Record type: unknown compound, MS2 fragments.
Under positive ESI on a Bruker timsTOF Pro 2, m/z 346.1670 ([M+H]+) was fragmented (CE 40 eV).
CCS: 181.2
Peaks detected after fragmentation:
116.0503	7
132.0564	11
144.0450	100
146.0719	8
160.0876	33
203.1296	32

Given [M+H]+, one obtains M = 346.1670 - 1.0073 = 345.1597 Da.
Formula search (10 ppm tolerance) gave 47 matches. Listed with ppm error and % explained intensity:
C20H19N5O +2.2 ppm, 100%
C15H19F4N5 +6.0 ppm, 100%
C19H23NO5 +6.1 ppm, 100%
Spectrum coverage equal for C20H19N5O and C15H19F4N5. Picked C20H19N5O, +2.2 ppm, RDBE 14.
Annotated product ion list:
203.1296 C11H15N4+, loss of C9H5NO
160.0876 C9H10N3+, loss of C11H10N2O
146.0719 C8H8N3+, loss of C12H12N2O
144.0450 C9H6NO+, loss of C11H14N4
132.0564 C7H6N3+, loss of C13H14N2O
Everything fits N#Cc1cccnc1N1CCCN(C(=O)c2c[nH]c3ccccc23)CC1, a C20H19N5O molecule.
